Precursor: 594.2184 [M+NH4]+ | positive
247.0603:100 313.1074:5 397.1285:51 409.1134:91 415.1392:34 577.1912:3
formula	C28H32O13
smiles	O1C(CO)C(O)C(O)C(O)C1Oc1c2c(cc3c1OCO3)C(c1cc(OC)c(OC)c(OC)c1)C1C(=O)OCC1C2
name	(-)-beta-Peltatin-5-o-beta-D-glucopyranoside
reported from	Podophyllum peltatum
instrument	Orbitrap ID-X
collision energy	15% (normalized)
